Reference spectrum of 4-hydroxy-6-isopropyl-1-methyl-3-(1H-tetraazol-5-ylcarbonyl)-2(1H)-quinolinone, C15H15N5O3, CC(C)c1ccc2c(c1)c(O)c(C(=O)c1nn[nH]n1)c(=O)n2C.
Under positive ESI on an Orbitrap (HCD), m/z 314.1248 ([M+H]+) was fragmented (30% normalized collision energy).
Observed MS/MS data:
HIGH [above 30% of base peak]	262.107 258.113 244.097
MID [5-30%]	220.060 257.104 202.050 176.107
LOW [below 5%]	134.060
